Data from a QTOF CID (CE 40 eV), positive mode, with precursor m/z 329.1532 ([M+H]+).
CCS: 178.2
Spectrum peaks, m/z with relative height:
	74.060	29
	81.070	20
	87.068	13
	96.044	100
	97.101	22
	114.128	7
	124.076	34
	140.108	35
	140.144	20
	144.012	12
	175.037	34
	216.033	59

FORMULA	C15H24N2O4S
SMILES	Cc1cc(CS(=O)(=O)C(C)C(=O)NCC2CCCCC2)no1
